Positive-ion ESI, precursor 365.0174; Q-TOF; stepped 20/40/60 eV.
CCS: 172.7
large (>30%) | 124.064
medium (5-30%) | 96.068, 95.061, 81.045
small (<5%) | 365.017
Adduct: [M+H]+
Candidate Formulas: C8H15Cl2N4O6P (-1.4 ppm), C13H11ClF2N2O4S (+1.4 ppm), C9H11Cl2N8O2P (-5.1 ppm), C19H9ClN2O2S (+7.7 ppm); 175 CHNOPSFCl formulas within 10 ppm
Formula: C13H11ClF2N2O4S
Precursor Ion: C13H12ClF2N2O4S+
Smiles: Cn1cccc(NS(=O)(=O)c2ccc(OC(F)F)c(Cl)c2)c1=O
Name: 3-chloro-4-(difluoromethoxy)-N-(1-methyl-2-oxo-1,2-dihydropyridin-3-yl)benzene-1-sulfonamide
